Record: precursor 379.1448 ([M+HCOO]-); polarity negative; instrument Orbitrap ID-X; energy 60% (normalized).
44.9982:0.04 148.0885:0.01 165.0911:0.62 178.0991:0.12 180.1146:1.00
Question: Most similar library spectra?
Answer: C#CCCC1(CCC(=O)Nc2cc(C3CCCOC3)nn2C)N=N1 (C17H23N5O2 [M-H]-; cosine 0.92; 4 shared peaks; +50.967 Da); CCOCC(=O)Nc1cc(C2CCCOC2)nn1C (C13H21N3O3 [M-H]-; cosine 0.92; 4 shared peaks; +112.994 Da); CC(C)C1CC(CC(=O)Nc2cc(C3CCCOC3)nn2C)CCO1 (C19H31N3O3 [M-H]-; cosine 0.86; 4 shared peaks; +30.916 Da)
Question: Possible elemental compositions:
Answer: C14H16F2N8 (0.0 ppm), C17H28Cl2O2 (-0.1 ppm), C16H19F5N2 (-0.7 ppm), C16H22N4O2S (+0.7 ppm), C11H25F2N2O5P (-1.0 ppm); 26 CHNOPSFCl formulas within 5 ppm
Question: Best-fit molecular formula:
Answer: C16H22N4O2S
Question: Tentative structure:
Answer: CC(NC(=O)Nc1cc(C2CCCOC2)nn1C)c1cccs1
